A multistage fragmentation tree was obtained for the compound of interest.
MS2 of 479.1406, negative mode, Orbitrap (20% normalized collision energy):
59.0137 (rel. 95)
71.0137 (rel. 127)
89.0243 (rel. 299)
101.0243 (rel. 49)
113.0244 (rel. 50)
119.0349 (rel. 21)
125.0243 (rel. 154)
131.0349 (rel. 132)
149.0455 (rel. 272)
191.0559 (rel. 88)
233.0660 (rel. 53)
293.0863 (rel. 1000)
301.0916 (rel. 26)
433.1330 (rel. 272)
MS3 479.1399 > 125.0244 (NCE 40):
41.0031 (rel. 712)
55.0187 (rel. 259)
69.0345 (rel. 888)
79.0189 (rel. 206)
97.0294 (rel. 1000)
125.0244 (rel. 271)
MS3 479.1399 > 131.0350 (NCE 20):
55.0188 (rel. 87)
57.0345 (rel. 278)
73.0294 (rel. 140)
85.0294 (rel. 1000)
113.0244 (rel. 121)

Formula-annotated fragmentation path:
C19H27O14- -(C13H22O11)-> C6H5O3-
C19H27O14- -(C14H20O10)-> C5H7O4-
ADDUCT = [M+HCOO]-
FORMULA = C18H26O12
SMILES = COc1cc(OC2OC(COC3OCC(O)C(O)C3O)C(O)C(O)C2O)ccc1O
NAME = 2-(4-Hydroxy-3-methoxyphenoxy)-6-[(3,4,5-trihydroxyoxan-2-yl)oxymethyl]oxane-3,4,5-triol
